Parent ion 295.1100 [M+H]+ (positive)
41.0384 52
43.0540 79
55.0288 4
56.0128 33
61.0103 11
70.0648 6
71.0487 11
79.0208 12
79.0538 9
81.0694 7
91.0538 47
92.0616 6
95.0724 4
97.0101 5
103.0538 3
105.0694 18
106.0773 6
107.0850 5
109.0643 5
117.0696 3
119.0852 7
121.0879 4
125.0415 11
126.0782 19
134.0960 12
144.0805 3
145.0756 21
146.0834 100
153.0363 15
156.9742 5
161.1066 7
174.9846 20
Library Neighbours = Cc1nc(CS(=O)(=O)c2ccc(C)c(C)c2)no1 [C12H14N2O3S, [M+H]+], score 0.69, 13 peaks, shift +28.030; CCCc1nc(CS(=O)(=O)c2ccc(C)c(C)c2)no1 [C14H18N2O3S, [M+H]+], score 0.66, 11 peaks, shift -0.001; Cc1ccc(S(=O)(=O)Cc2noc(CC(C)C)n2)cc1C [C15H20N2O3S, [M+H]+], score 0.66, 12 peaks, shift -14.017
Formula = C14H18N2O3S
Fragments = 126.0782 C6H10N2O+; 105.0694 C8H9+; 91.0538 C7H7+; 43.0540 C3H7+; 41.0384 C3H5+
Rdbe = 7
Smiles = Cc1ccc(S(=O)(=O)Cc2noc(C(C)C)n2)cc1C
Instrument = Orbitrap ID-X
Collision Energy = 60% (normalized)
